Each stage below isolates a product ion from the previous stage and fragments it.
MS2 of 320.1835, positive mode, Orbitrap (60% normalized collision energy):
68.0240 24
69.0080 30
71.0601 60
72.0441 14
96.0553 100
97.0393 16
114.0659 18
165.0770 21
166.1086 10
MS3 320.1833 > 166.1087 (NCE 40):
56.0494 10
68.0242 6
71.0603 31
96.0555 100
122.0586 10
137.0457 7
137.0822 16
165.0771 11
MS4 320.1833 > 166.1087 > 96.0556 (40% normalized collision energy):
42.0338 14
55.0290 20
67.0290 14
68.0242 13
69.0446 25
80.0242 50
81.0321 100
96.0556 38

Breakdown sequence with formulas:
C14H22N7O2+ -(C7H10N2O2)-> C7H12N5+
Give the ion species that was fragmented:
[M+H]+
Based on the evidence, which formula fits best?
C14H21N7O2
Structure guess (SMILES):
CCCOc1ccc(Oc2nc(NCC)nc(N(C)C)n2)nn1
